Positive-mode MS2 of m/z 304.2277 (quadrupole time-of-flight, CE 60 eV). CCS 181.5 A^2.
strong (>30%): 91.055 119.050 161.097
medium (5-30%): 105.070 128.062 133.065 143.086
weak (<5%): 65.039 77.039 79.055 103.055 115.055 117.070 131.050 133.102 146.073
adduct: [M+H]+
neutral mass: 303.2198
precursor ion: C19H30NO2+
fragments: 161.097 C11H13O+, 133.065 C9H9O+, 119.050 C8H7O+, 105.070 C8H9+, 91.055 C7H7+
diagnostic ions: 91.055 = benzyl/tropylium
formula: C19H29NO2
rdbe: 6
groups: alcohol; secondary amine; benzene ring
smiles: CC(C)C(O)C1(CNCc2ccc3c(c2)CC(C)(C)O3)CC1
